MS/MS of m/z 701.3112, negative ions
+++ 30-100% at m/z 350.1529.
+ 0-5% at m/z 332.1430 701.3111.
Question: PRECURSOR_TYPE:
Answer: [2M-H]-
Question: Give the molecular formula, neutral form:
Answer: C17H22FN3O4
Question: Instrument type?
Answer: Bruker timsTOF Pro 2
Question: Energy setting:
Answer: 20 eV
Question: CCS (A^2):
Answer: 247.2
